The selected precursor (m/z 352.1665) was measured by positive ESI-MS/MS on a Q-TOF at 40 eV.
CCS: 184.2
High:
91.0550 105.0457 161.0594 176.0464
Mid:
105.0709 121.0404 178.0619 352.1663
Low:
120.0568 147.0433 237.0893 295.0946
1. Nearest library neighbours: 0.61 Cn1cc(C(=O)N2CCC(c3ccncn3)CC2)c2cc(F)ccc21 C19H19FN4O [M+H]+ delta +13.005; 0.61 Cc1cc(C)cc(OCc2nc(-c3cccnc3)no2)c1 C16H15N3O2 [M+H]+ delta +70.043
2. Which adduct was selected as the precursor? [M+H]+
3. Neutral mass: 351.1583
4. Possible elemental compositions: C12H23ClFN7O2 (+1.8 ppm), C20H21N3O3 (+2.7 ppm), C13H18FN9O2 (+7.0 ppm), C17H23ClFN5 (-9.6 ppm); 51 CHNOPSFCl formulas within 10 ppm
5. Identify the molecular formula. C20H21N3O3
6. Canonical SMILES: O=C(OCc1nc(-c2cccnc2)no1)C(c1ccccc1)C(C)CC
